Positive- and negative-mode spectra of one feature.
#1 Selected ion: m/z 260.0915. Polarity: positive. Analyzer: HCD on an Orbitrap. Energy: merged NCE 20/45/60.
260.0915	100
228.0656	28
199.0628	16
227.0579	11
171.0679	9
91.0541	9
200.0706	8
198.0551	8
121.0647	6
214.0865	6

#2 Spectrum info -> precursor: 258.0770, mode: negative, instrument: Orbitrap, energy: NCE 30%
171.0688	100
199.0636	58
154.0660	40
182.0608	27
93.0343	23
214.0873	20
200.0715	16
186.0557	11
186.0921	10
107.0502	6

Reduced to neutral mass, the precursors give 259.0842 from 260.0915 as [M+H]+; 259.0843 from 258.0770 as [M-H]-.
{"formula": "C14H13NO4", "fragments": "from the [M-H]- precursor, 214.0873 C13H12NO2-, 199.0636 C12H9NO2-, 182.0608 C12H8NO-, 171.0688 C11H9NO-, 154.0660 C11H8N-", "smiles": "COc1ccc(C)cc1-n1cc(C(=O)O)ccc1=O", "name": "1-(2-methoxy-5-methylphenyl)-6-oxo-1,6-dihydropyridine-3-carboxylic acid"}
